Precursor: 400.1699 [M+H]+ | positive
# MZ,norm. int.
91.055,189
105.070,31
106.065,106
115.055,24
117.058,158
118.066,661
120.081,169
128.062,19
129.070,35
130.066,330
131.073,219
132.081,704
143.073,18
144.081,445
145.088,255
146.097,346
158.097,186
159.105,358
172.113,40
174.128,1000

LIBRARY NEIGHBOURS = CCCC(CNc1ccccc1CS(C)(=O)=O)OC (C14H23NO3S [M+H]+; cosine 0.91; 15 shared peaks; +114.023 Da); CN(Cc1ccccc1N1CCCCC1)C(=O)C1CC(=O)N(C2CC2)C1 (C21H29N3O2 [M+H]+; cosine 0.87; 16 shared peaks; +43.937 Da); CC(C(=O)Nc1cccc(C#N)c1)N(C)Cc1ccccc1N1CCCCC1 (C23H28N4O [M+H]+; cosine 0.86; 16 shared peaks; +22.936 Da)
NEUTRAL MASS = 399.1617
FORMULA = C21H25N3O3S
PRECURSOR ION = C21H26N3O3S+
SMILES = c1cc2c(cc1S(N)(=O)=O)CCN2C(=O)CN1CCCCCc2ccccc21
INSTRUMENT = Bruker timsTOF Pro 2
COLLISION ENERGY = 60 eV
CCS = 204.7
